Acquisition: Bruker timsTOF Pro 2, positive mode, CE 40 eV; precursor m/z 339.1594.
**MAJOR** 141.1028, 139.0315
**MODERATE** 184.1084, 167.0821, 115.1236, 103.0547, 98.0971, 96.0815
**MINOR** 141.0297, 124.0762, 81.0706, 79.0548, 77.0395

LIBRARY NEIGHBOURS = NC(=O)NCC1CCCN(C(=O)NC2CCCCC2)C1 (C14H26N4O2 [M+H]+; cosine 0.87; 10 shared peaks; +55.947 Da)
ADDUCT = [M+H]+
FORMULA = C16H23ClN4O2
SMILES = CC(NC(=O)N1CCCC(CNC(N)=O)C1)c1cccc(Cl)c1
